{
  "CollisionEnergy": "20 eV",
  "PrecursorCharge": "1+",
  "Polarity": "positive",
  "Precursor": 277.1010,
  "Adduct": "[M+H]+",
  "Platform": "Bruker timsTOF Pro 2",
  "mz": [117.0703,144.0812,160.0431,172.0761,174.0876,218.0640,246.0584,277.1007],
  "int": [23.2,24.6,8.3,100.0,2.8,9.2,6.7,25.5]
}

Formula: C14H16N2O2S
Smiles: CNC(=O)CSCc1coc(-c2ccc(C)cc2)n1
